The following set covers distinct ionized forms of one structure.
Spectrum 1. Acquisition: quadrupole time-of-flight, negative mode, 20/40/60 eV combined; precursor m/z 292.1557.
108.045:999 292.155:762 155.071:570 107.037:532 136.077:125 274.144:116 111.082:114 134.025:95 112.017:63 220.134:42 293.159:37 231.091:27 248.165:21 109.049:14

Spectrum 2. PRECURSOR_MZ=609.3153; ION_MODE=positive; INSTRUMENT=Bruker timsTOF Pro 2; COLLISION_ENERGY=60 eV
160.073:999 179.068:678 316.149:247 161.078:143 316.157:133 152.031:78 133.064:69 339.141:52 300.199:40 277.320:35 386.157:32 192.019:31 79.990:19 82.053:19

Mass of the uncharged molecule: 293.1630 from 292.1557 as [M-H]-, 293.1630 from 609.3153 as [2M+Na]+.
1. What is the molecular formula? C16H23NO4
2. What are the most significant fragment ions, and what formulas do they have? from the [M-H]- precursor, 274.144 C16H20NO3-, 155.071 C8H11O3-, 136.077 C8H10NO-, 108.045 C6H6NO-, 107.037 C6H5NO-
3. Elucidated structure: CCOc1ccccc1NC(=O)CC(C)(C(=O)O)C(C)C
4. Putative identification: 2-{[(2-ethoxyphenyl)carbamoyl]methyl}-2,3-dimethylbutanoic acid
